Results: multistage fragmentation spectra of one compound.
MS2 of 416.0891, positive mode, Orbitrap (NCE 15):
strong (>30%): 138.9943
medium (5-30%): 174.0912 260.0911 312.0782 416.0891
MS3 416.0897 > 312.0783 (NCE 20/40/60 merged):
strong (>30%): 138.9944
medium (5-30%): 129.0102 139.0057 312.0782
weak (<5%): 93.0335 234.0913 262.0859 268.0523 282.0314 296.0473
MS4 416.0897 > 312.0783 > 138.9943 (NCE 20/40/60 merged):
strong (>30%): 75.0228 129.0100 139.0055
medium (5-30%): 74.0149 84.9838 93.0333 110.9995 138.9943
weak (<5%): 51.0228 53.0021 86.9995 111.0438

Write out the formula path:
C21H19ClNO6+ -(C3H4O4)-> C18H15ClNO2+ -(C11H11NO)-> C7H4ClO+
Adduct: [M+H]+
Formula: C21H18ClNO6
Class: Indoles and derivatives / Benzoylindoles
Name: acemetacin
Smiles: COc1ccc2c(c1)c(CC(=O)OCC(=O)O)c(C)n2C(=O)c1ccc(Cl)cc1
